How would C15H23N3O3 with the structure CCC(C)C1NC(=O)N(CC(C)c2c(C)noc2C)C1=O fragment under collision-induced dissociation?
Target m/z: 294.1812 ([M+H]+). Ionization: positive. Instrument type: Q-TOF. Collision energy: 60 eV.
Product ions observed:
68.051;97 <C4H6N+> / 69.071;79 <C5H9+> / 70.030;80
77.039;272 <C6H5+> / 79.055;115 <C6H7+> / 80.050;999 <C5H6N+>
81.058;795 <C5H7N+> / 82.066;160 <C5H8N+> / 84.046;75 <C4H6NO+>
85.041;224 <C3H5N2O+> / 86.097;227 <C5H12N+> / 94.066;354 <C6H8N+>
95.073;88 <C6H9N+> / 96.081;690 <C6H10N+> / 101.035;303 <C3H5N2O2+>
110.060;198 <C6H8NO+>
